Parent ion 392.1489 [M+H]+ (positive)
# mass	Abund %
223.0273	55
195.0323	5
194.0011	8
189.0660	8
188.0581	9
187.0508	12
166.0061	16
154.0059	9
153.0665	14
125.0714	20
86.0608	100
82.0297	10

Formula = C18H22ClN5O3
Fragments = 194.0011 C9H5ClNO2+, 166.0061 C8H5ClNO+, 154.0059 C7H5ClNO+, 86.0608 C4H8NO+
Groups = amide, benzene ring, aryl chloride
Name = N-[5-chloro-2-(cyclobutylmethoxy)phenyl]-1-[(dimethylcarbamoyl)methyl]-1H-1,2,3-triazole-4-carboxamide
Smiles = CN(C)C(=O)Cn1cc(C(=O)Nc2cc(Cl)ccc2OCC2CCC2)nn1
Instrument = Bruker timsTOF Pro 2
Collision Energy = 40 eV
Ccs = 198.9
